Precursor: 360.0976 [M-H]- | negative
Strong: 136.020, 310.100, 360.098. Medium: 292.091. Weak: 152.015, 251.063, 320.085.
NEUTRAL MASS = 361.1038
FORMULA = C18H14F3N3O2
PRECURSOR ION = C18H13F3N3O2-
SMILES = Cc1nn(-c2ccccc2)cc1C(=O)Nc1ccc(F)cc1OC(F)F
INSTRUMENT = Bruker timsTOF Pro 2
COLLISION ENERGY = 20 eV
CCS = 181.6
